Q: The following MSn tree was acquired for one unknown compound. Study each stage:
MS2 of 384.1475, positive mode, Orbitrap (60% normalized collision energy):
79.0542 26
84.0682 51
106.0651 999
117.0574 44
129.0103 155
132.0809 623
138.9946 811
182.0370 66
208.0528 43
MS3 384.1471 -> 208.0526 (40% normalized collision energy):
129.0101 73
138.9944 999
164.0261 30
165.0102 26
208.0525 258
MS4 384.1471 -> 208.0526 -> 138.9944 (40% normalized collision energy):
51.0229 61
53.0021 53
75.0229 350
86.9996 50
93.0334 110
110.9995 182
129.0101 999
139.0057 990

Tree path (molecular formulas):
C21H23ClN3O2+ -(C10H12N2O)-> C11H11ClNO+ -(C4H7N)-> C7H4ClO+
1. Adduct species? [M+H]+
2. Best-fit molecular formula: C21H22ClN3O2
3. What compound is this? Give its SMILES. O=C1Nc2ccccc2CCC1N1CCN(C(=O)c2cccc(Cl)c2)CC1
